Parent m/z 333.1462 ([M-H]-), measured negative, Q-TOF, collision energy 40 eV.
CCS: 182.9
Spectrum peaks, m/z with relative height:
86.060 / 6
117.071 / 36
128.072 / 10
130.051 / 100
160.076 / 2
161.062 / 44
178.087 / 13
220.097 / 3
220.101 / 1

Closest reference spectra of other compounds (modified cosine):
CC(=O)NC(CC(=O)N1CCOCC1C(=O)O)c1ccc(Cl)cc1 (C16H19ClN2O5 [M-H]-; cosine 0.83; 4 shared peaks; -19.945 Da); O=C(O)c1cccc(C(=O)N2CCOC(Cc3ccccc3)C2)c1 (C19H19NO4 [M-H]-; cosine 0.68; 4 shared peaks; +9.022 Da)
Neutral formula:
C17H22N2O5
Assign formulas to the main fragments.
130.051 C5H8NO3-, 128.072 C6H10NO2-, 117.071 C9H9-, 86.060 C4H8NO-
Present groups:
carboxylic acid, amide, benzene ring, morpholine
Deduced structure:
CC(=O)NC(CC(=O)N1CCOCC1C(=O)O)c1ccc(C)cc1
